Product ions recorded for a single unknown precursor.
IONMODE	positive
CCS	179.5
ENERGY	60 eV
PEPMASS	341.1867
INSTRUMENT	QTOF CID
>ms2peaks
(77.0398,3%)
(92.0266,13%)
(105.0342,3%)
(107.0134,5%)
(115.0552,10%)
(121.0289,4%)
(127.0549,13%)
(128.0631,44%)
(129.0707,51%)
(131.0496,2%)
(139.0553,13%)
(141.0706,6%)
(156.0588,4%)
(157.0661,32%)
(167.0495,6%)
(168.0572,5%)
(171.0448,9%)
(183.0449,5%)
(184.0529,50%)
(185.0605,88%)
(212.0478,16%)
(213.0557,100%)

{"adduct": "[M+H]+", "formula": "C20H24N2O3", "groups": "amide; primary amine; benzene ring; pyrrolidine", "smiles": "CCOc1ccccc1Oc1ccccc1C(=O)N1CCC(CN)C1", "name": "1-{1-[2-(2-ethoxyphenoxy)benzoyl]pyrrolidin-3-yl}methanamine"}
